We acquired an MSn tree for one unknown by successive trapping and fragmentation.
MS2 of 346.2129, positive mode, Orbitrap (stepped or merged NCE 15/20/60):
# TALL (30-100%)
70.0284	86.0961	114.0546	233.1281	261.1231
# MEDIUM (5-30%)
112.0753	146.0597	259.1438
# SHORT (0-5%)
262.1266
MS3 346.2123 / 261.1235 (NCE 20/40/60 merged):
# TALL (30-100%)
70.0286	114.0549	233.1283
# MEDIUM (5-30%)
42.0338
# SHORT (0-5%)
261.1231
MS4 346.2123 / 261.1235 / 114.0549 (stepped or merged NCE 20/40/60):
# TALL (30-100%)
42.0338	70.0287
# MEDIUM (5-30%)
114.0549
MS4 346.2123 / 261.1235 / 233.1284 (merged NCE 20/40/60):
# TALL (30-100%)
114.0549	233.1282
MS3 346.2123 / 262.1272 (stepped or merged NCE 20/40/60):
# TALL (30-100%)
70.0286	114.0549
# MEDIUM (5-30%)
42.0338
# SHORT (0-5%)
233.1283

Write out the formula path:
C19H28N3O3+, minus C5H11N gives C14H17N2O3+, minus C9H9NO gives C5H8NO2+
C19H28N3O3+, minus C5H11N gives C14H17N2O3+, minus CO gives C13H17N2O2+
- Selected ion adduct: [M+H]+
- Which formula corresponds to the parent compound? C19H27N3O3
- Propose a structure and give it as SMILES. O=C(NC(Cc1ccccc1)C(=O)N1CCCCC1)N1CCOCC1
